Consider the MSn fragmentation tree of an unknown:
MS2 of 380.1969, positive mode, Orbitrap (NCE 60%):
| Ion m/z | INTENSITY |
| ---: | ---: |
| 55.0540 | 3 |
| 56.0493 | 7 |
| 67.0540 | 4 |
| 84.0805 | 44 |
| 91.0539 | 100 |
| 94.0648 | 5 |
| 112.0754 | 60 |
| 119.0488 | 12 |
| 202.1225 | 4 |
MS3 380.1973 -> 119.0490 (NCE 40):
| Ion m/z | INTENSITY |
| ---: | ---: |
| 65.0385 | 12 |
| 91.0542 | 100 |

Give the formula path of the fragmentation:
C22H26N3O3+ -(C14H19N3O2)-> C8H7O+
Question: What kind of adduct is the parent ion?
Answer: [M+H]+
Question: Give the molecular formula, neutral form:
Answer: C22H25N3O3
Question: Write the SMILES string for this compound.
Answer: O=C(NCc1ccccc1)C1CCN(C(=O)NC2COc3ccccc32)CC1
